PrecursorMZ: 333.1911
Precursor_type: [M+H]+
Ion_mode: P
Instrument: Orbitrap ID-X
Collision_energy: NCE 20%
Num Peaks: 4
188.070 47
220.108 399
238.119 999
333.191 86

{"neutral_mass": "332.1848", "formula": "C17H24N4O3", "fragments": "220.108 C11H14N3O2+", "smiles": "CC(=O)NCC1CCn2ncc(C(=O)N3CCOCC34CC4)c2C1"}
